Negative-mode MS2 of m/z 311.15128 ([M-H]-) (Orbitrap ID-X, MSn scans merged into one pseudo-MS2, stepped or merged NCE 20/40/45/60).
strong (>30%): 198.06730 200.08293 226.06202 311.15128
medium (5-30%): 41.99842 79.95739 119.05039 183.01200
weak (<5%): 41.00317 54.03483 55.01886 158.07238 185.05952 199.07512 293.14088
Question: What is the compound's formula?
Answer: C17H20N4O2
Question: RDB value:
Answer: 10
Question: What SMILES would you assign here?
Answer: Cc1nc(-c2cccnc2)[nH]c(=O)c1CC(=O)NC(C)C1CC1
